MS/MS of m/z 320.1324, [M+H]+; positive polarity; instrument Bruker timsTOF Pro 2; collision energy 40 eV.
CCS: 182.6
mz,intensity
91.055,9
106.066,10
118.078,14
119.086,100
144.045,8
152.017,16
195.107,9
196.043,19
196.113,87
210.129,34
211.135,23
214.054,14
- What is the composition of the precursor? C17H22NO3S+
- Assign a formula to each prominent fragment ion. 210.129 C15H16N+; 196.113 C14H14N+; 119.086 C9H11+
- Looking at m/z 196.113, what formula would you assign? C14H14N+
- What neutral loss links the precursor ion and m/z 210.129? C2H6O3S
- Indicative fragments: 91.055 = benzyl/tropylium
- Give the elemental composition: C17H21NO3S
- Index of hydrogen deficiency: 8
- Detected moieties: alcohol, aniline nitrogen, benzene ring
- Structure, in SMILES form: Cc1cc(C)cc(CNc2ccc(S(=O)(=O)CCO)cc2)c1
